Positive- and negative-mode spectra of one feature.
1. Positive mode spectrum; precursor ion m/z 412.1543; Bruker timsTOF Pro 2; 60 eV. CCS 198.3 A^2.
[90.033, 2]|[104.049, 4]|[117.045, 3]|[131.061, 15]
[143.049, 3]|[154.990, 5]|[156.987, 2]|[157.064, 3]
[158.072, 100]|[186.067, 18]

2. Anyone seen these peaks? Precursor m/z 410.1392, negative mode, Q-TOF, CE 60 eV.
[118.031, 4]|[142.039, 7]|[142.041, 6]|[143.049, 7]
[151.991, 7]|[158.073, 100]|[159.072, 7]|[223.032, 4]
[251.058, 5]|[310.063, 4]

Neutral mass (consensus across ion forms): 411.1470 from 412.1543 as [M+H]+; 411.1465 from 410.1392 as [M-H]-
FORMULA	C21H22ClN5O2
FRAGMENTS	from the [M+H]+ precursor, 186.067 C10H8N3O+; 158.072 C9H8N3+
SMILES	CCN(CC)C(=O)c1ccc(NC(=O)c2cncc(-c3cnn(C)c3)c2)cc1Cl
